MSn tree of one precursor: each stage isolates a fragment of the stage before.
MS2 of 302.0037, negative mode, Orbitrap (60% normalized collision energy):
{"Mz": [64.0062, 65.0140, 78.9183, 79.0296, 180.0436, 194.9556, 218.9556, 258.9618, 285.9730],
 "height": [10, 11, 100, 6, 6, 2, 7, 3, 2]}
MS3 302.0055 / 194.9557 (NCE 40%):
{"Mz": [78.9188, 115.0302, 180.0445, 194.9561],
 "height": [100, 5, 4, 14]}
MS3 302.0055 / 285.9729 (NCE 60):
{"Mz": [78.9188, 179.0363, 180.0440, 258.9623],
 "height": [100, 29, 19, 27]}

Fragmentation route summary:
C12H9BrN5-, minus CH4 gives C11H5BrN5-
- Precursor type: [M-H]-
- Suggest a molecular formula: C12H10BrN5
- Putative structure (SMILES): CNc1ncnc2c1cnn2-c1cccc(Br)c1
